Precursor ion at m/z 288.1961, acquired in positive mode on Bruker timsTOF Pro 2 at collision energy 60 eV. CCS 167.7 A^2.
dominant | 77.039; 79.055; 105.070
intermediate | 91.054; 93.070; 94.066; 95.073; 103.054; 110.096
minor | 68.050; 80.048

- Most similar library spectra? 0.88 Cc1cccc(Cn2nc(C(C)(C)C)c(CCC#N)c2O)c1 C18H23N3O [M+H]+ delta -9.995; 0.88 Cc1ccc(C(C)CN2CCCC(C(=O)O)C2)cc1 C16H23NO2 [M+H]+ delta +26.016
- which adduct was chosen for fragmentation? [M+H-H2O]+
- Which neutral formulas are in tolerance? C18H27NO3 (+1.0 ppm), C12H28N5O2P (+4.3 ppm), C16H26F3NO (+9.0 ppm); 10 CHNOPSFCl formulas within 10 ppm
- Elemental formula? C18H27NO3
- SMILES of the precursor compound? CCOC1CC(O)(CNC(=O)C(C)c2ccccc2)C1(C)C
- Chemical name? (2R)-N-[(3-ethoxy-1-hydroxy-2,2-dimethylcyclobutyl)methyl]-2-phenylpropanamide
